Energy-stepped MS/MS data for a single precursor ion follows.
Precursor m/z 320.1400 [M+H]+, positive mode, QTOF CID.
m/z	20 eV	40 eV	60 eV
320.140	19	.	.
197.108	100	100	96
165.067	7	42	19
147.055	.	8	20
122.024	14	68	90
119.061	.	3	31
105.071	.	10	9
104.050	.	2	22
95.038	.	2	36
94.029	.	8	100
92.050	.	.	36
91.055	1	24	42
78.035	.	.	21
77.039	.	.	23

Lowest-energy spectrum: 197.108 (C13H13N2+) on top. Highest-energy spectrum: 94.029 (C5H4NO+) on top.
1. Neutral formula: C19H17N3O2
2. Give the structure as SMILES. O=C(c1ccc(O)nc1)N1CCn2cccc2C1c1ccccc1
